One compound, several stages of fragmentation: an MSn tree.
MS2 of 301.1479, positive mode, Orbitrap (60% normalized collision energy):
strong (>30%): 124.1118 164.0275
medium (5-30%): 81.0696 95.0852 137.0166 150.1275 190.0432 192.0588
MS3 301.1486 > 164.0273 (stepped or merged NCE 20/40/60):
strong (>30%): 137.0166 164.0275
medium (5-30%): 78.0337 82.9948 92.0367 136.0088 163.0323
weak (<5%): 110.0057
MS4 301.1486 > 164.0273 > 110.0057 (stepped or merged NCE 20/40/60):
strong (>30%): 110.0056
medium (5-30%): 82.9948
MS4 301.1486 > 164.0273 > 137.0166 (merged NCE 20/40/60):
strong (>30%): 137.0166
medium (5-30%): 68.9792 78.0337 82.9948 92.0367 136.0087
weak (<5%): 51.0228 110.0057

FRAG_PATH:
C16H21N4S+ -(C9H15N)-> C7H6N3S+ -(C2H2N2)-> C5H4NS+
C16H21N4S+ -(C9H15N)-> C7H6N3S+ -(CHN)-> C6H5N2S+
Which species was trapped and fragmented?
[M+H]+
Candidate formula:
C16H20N4S
Inferred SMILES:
c1cc2sc(N3CC(N4CC5CCCC5C4)C3)nc2cn1
